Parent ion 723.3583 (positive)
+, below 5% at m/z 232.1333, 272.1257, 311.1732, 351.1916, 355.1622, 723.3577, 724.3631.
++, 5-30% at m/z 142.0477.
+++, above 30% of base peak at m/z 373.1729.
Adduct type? [2M+Na]+
Deduce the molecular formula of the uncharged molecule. C18H26N2O5
Product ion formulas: 373.1729 C18H26N2NaO5+, 311.1732 C17H24N2NaO2+, 142.0477 C4H9NNaO3+
Proposed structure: c1(C(C)(C)C)ccc(C(=O)NC(C)C(=O)NC(C(=O)O)C(C)O)cc1
Instrument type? Bruker timsTOF Pro 2
Collision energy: 20/40/60 eV combined
CCS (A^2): 266.6
